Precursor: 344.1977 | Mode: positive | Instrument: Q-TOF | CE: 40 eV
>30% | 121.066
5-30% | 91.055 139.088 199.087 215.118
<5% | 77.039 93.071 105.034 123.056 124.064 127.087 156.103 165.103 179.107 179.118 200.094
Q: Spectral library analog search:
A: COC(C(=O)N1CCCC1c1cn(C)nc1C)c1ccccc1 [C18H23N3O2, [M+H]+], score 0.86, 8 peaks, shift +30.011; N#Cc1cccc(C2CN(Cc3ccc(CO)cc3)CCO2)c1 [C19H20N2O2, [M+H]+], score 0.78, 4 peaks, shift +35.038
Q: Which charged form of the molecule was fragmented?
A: [M+H]+
Q: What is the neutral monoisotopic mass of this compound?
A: 343.1896
Q: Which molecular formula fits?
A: C19H25N3O3
Q: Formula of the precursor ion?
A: C19H26N3O3+
Q: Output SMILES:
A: COc1c(C2CCCN2C(=O)C(OC)c2ccccc2)c(C)nn1C
